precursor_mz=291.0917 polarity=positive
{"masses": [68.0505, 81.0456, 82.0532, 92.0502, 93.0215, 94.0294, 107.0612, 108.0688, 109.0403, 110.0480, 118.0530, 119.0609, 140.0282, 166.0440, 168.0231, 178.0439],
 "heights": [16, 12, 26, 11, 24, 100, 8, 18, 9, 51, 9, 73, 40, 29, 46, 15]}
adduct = [M+H]+
formula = C13H14N4O2S
fragments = 178.0439 C8H8N3S+; 168.0231 C6H6N3OS+; 166.0440 C7H8N3S+; 140.0282 C5H6N3S+; 94.0294 C5H4NO+; 81.0456 C4H5N2+; 68.0505 C4H6N+
smiles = CCn1c(SCc2conc2C)nnc1-c1ccco1
instrument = Bruker timsTOF Pro 2
collision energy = 60 eV
ccs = 165.4
